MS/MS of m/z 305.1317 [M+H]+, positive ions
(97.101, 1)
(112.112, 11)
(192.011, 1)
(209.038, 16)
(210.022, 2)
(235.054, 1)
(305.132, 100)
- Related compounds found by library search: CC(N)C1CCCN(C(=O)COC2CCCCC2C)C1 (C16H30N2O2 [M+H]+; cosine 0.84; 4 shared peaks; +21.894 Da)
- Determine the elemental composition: C16H20N2O2S
- Assign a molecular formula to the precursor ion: C16H21N2O2S+
- Which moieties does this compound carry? sulfonamide; benzene ring; pyridine; piperidine
- What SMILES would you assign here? CC1CCCC(C)N1S(=O)(=O)c1cccc2cccnc12
- MS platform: Orbitrap ID-X
- Which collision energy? NCE 20%
